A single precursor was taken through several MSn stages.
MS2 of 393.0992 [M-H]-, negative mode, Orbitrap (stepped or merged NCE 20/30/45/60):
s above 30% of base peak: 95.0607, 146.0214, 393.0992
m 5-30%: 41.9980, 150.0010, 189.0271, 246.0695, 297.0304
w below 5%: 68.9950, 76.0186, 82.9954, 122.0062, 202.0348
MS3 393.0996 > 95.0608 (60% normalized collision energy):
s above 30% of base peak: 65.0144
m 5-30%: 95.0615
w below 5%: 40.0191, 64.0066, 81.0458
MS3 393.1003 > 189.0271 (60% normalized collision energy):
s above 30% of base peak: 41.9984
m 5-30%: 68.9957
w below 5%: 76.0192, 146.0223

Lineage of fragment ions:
C18H16F3N4OS- -(C13H9F3N2OS)-> C5H7N2-
Which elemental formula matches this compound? C18H17F3N4OS. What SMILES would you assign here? Cc1cc(C)n(C(CNC(=O)c2ccc(C(F)(F)F)nc2)c2ccsc2)n1.
